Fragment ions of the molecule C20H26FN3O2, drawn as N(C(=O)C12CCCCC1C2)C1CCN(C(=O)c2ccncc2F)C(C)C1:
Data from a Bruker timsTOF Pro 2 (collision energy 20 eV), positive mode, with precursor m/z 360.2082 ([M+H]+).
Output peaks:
strong (>30%): 123.081
medium (5-30%): 95.086 360.208
